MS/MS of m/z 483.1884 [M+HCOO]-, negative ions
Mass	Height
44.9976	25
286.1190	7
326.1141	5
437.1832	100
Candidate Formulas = C11H33Cl2N10O2P (-0.1 ppm), C23H26N4O5 (-0.3 ppm), C23H29ClF2N2O2 (+3.7 ppm); 83 CHNOPSFCl formulas within 5 ppm
Formula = C23H26N4O5
Fragments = 437.1832 C23H25N4O5-; 326.1141 C17H16N3O4-; 286.1190 C15H16N3O3-
Neutral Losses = CH2O2 (formic acid from the adduct) to 437.1832
Rdbe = 13
Smiles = O=C(CCn1c(=O)c2ccccc2n(CC(=O)NC2CCCC2)c1=O)NCc1ccco1
Instrument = Orbitrap ID-X
Collision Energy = NCE 15%
